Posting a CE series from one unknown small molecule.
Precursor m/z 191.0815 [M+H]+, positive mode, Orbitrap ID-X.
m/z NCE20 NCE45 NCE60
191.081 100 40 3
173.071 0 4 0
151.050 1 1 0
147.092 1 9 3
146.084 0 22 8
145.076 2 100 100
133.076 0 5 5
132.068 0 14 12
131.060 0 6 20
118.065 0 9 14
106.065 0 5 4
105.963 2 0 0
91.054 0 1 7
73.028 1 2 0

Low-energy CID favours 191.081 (C10H11N2O2+), whereas high-energy CID favours 145.076 (C9H9N2+).
{"fragments": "146.084 C9H10N2+; 145.076 C9H9N2+; 132.068 C8H8N2+; 131.060 C8H7N2+", "formula": "C10H10N2O2", "smiles": "Cc1ccc2ncn(CC(=O)O)c2c1"}
